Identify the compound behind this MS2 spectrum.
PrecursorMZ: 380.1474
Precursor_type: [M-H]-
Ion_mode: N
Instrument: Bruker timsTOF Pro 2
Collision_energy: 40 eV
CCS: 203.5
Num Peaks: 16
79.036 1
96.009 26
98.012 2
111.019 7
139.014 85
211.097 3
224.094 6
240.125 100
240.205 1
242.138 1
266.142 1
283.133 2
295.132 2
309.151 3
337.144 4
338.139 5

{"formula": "C18H19N7O3", "smiles": "c1ncncc1-c1ccnc(C2CCN(C(=O)C3CC(=O)NC(=O)N3)CC2)n1"}
